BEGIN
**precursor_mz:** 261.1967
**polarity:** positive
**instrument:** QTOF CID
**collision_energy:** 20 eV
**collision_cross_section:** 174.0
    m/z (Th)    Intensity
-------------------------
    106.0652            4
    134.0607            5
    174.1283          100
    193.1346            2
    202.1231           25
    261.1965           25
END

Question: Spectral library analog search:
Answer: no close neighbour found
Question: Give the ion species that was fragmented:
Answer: [M+H]+
Question: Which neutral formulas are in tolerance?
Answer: C16H24N2O (+2.2 ppm), C13H25FN2O2 (-2.2 ppm), C14H29O2P (-4.2 ppm), C15H29ClO (-4.9 ppm); 5 CHNOPSFCl formulas within 10 ppm
Question: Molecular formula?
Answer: C16H24N2O
Question: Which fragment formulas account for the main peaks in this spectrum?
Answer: 202.1231 C13H16NO+, 174.1283 C12H16N+, 134.0607 C8H8NO+
Question: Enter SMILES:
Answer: CC(C)NC(=O)Cc1ccc(NCC2CCC2)cc1
